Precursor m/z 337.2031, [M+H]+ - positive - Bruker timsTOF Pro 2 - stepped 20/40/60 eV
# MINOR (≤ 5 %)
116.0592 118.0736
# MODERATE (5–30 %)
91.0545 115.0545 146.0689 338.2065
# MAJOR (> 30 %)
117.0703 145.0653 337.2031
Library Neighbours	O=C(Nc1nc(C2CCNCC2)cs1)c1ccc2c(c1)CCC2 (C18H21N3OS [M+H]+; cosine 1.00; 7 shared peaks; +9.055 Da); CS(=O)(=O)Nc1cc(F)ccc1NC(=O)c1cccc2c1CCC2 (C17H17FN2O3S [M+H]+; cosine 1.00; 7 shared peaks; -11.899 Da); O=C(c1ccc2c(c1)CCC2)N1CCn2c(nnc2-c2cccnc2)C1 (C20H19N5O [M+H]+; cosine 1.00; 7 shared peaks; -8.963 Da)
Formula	C20H24N4O
Smiles	n1nc(C)ccc1N1CCCN(C(=O)c2ccc3c(c2)CCC3)CC1
Name	1-(2,3-dihydro-1H-indene-5-carbonyl)-4-(6-methylpyridazin-3-yl)-1,4-diazepane
